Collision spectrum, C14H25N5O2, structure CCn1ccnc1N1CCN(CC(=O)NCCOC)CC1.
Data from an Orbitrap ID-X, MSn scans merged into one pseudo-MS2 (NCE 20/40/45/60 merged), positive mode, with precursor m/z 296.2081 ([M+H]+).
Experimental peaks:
30-100%: 112.0868, 136.0869, 296.2080
5-30%: 57.0447, 80.0492, 82.0649, 84.0555, 108.0555, 110.0712, 138.1025, 193.1448
0-5%: 70.0650, 81.0446, 83.0477, 109.0634, 124.0868
